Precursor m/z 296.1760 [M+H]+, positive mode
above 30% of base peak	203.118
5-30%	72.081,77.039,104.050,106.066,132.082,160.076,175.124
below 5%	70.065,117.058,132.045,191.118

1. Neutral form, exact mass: 295.1685
2. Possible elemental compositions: C18H21N3O (+0.9 ppm), C8H19F2N9O (+2.2 ppm), C13H21F4N3 (+5.3 ppm), C11H18FN9 (+6.1 ppm); 15 CHNOPSFCl formulas within 10 ppm
3. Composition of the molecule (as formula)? C18H21N3O
4. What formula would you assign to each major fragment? 203.118 C12H15N2O+, 175.124 C11H15N2+, 160.076 C10H10NO+, 106.066 C7H8N+, 72.081 C4H10N+
5. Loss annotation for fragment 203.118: C6H7N
6. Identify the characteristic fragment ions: 77.039 = phenyl, 70.065 = pyrrolinium (proline/pyrrolidine immonium)
7. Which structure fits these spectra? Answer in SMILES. CN(CCc1ccncc1)C1CCN(c2ccccc2)C1=O
8. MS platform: Bruker timsTOF Pro 2
9. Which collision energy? 20/40/60 eV combined
10. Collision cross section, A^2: 166.0
